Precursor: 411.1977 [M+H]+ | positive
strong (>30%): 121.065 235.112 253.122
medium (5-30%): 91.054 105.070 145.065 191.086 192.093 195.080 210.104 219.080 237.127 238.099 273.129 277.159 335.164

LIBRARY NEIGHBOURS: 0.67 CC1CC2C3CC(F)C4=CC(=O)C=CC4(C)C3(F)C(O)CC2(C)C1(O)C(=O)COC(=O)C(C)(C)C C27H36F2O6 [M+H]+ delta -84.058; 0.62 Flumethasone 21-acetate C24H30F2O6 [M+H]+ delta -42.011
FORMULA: C22H28F2O5
FRAGMENTS: 335.164 C22H23O3+; 273.129 C17H18FO2+; 253.122 C17H17O2+; 238.099 C16H14O2+; 145.065 C10H9O+; 121.065 C8H9O+; 105.070 C8H9+; 91.054 C7H7+
SMILES: CC1CC2C3CC(F)C4=CC(=O)C=CC4(C)C3(F)C(O)CC2(C)C1(O)C(=O)CO
INSTRUMENT: Orbitrap ID-X, MSn scans merged into one pseudo-MS2
COLLISION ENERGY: NCE 15/20/40/60 merged
